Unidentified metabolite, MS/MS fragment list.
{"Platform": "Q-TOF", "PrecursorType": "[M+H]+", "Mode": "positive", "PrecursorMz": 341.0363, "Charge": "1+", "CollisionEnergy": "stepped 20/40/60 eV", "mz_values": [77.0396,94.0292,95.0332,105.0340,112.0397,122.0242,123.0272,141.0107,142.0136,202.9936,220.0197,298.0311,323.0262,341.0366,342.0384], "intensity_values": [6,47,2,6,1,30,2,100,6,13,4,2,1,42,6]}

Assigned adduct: [M+H]+. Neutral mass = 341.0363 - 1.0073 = 340.0290 Da.
Accurate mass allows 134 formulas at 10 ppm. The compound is C14H13ClN2O4S (+1.7 ppm, 9 rings plus double bonds).
Fragment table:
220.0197 C8H11ClNO2S+, loss of C6H3NO2
202.9936 C8H8ClO2S+, loss of C6H6N2O2
122.0242 C6H4NO2+, loss of C8H10ClNO2S
94.0292 C5H4NO+, loss of C9H10ClNO3S
77.0396 C6H5+, loss of C8H9ClN2O4S; phenyl
Bond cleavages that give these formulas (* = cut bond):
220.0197 *NCc1ccc(S(C)(=O)=O)c(Cl)c1
202.9936 *Cc1ccc(S(C)(=O)=O)c(Cl)c1
122.0242 *C(=O)c1ncccc1O
94.0292 *c1ncccc1O
The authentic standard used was N-[(3-chloro-4-methanesulfonylphenyl)methyl]-3-hydroxypyridine-2-carboxamide, C14H13ClN2O4S, SMILES CS(=O)(=O)c1ccc(CNC(=O)c2ncccc2O)cc1Cl.
